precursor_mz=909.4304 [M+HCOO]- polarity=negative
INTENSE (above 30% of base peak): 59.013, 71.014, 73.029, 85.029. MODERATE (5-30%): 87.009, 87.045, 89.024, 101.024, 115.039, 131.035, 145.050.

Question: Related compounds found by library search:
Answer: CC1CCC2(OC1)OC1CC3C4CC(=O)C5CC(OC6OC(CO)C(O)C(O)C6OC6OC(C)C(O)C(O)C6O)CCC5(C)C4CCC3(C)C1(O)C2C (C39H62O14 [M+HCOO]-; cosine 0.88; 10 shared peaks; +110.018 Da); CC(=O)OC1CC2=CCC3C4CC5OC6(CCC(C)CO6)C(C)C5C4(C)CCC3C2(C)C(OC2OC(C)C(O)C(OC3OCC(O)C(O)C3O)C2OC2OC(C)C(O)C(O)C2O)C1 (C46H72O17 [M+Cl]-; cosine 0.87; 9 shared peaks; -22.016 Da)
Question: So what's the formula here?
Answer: C41H68O19
Question: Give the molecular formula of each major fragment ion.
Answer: 85.029 C4H5O2-, 71.014 C3H3O2-, 59.013 C2H3O2-
Question: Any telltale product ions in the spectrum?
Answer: 59.013 = acetate or sugar cross-ring ion
Question: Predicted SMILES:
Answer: C=CC(C)(O)CCC=C(C)CCC=C(C)COC1OC(C)C(OC2OC(C)C(OC3OC(C)C(OC4OC(C)C(OC(C)=O)C(O)C4O)C(O)C3O)C(O)C2O)C(O)C1O
Question: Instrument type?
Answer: Orbitrap ID-X
Question: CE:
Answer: merged NCE 15/20/60
